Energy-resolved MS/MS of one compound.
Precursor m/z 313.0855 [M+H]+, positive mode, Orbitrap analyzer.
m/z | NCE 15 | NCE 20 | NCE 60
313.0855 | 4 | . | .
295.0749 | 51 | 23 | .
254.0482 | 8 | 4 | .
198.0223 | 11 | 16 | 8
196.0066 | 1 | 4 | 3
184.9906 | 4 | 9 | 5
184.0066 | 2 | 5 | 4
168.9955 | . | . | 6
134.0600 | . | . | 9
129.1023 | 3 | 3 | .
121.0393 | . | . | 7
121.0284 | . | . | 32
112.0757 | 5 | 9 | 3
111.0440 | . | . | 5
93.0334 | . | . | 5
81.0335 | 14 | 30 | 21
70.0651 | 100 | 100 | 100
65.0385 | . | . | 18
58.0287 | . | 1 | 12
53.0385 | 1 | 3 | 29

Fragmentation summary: 295.0749 C13H15N2O4S+; 198.0223 C8H8NO3S+; 121.0284 C7H5O2+; 81.0335 C5H5O+; 70.0651 C4H8N+; 65.0385 C5H5+; 58.0287 C2H4NO+; 53.0385 C4H5+
Chemical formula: C13H16N2O5S
Enter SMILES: N1(S(=O)(=O)c2ccccc2C(=O)O)CCCC1C(=O)NC
